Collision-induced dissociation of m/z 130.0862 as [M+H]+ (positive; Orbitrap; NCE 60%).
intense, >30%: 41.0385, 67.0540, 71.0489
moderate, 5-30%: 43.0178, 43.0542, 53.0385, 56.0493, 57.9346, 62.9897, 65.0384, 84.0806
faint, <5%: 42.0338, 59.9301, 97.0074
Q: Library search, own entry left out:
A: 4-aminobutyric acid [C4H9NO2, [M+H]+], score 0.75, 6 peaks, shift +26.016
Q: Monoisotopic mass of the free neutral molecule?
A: 129.0790
Q: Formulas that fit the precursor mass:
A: C6H11NO2 (-0.4 ppm)
Q: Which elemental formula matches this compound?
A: C6H11NO2
Q: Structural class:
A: Carboxylic acids and derivatives / Amino acids, peptides, and analogues
Q: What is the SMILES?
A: C(CC(N)C=C)C(=O)O
Q: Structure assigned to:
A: vigabatrin
